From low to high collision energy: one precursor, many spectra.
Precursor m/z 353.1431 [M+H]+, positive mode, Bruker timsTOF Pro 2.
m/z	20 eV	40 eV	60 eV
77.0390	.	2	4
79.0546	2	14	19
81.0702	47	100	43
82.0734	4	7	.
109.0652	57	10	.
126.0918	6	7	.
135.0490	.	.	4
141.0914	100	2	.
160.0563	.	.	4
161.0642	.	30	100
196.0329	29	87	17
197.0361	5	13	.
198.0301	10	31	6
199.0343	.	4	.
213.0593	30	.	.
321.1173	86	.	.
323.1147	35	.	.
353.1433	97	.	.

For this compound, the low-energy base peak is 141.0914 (C8H13O2+) and the high-energy base peak is 161.0642 (C10H8FN+).
Identify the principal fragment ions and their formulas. 321.1173 C17H19ClFN2O+, 213.0593 C10H11ClFN2+, 196.0329 C10H8ClFN+, 161.0642 C10H8FN+, 141.0914 C8H13O2+, 109.0652 C7H9O+, 81.0702 C6H9+, 79.0546 C6H7+
What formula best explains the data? C18H22ClFN2O2
Proposed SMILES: COC1CCCC(C(=O)NCCc2c[nH]c3cc(F)c(Cl)cc23)C1
